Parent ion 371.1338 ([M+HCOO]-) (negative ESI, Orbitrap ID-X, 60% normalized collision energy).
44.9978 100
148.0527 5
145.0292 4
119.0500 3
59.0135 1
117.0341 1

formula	C16H22O7
fragments	148.0527 C9H8O2-, 145.0292 C9H5O2-, 119.0500 C8H7O-, 44.9978 CHO2-
class	Organic oxygen compounds > Organooxygen compounds > Carbohydrates and carbohydrate conjugates
np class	Shikimates and Phenylpropanoids / Phenylpropanoids (C6-C3) / Cinnamic acids and derivatives
smiles	C=CCc1ccc(OC2OC(CO)C(O)C(O)C2O)c(OC)c1
name	Eugenyl glucoside
